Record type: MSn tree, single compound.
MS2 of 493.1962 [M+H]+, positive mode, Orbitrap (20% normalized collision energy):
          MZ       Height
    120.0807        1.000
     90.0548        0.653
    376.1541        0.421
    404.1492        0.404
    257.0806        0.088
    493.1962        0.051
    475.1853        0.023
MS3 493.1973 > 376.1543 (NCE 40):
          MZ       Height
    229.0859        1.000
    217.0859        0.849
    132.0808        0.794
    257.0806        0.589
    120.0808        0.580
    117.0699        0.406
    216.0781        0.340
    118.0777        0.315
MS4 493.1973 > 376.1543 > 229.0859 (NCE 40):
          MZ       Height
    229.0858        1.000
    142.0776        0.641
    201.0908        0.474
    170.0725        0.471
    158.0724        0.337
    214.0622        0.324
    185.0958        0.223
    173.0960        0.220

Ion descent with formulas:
C27H29N2O7+ -(C4H7NO3)-> C23H22NO4+ -(C9H9NO)-> C14H13O3+
Molecular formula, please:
C27H28N2O7
Predicted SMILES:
Cc1cc(OCC(=O)NC(Cc2ccccc2)C(=O)NCCC(=O)O)c2c3c(c(=O)oc2c1)CCC3
What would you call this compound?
EiM07-17368
